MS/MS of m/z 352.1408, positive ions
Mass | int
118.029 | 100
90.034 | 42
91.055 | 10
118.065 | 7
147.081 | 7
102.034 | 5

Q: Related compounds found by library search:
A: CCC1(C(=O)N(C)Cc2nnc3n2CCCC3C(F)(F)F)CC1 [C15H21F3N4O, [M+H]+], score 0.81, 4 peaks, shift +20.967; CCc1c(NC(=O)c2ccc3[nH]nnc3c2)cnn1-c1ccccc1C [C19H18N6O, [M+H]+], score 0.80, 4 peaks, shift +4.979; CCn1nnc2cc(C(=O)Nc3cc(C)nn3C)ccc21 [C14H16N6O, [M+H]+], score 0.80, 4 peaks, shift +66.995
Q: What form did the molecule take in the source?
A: [M+H]+
Q: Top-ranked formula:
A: C18H17N5O3
Q: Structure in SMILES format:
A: CCn1nnc2cc(C(=O)N3CC(C(N)=O)Oc4ccccc43)ccc21
Q: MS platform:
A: Bruker timsTOF Pro 2
Q: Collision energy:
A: 60 eV
Q: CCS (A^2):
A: 183.2
